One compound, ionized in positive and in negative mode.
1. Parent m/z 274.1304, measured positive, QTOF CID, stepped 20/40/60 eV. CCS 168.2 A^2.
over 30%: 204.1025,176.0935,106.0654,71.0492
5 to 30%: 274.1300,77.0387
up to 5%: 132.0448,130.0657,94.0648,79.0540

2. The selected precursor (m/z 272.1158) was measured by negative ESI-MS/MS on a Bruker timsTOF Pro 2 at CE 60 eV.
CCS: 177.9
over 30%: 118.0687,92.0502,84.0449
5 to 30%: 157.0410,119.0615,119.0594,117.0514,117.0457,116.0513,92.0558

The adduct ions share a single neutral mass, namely 273.1231 from 274.1304 as [M+H]+, 273.1231 from 272.1158 as [M-H]-.
Formula: C13H15N5O2
Fragments: from the [M-H]- precursor, 118.0687 C8H8N-, 116.0513 C8H6N-, 92.0502 C6H6N-, 84.0449 C4H6NO-
Smiles: c1cc(Cc2nnn[nH]2)ccc1NC(=O)C1CCCO1
